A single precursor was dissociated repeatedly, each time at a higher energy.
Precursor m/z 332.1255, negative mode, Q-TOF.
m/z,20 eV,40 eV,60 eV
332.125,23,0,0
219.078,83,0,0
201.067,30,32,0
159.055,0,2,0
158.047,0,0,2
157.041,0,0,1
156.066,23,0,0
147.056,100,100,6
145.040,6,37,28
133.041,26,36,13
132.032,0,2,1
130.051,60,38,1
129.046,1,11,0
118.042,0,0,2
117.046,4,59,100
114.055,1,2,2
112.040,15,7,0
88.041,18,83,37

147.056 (C8H7N2O-) dominates at low energy and 117.046 (C7H5N2-) at high energy.
Note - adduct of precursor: [M-H]-
Propose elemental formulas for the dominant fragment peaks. 219.078 C11H11N2O3-; 201.067 C11H9N2O2-; 156.066 C7H10NO3-; 147.056 C8H7N2O-; 145.040 C8H5N2O-; 133.041 C7H5N2O-; 130.051 C5H8NO3-; 129.046 C8H5N2-
What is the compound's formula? C16H19N3O5
Structure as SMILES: CC(=O)NC(C)C(=O)OC(C)C(=O)N1CC(=O)Nc2ccccc21
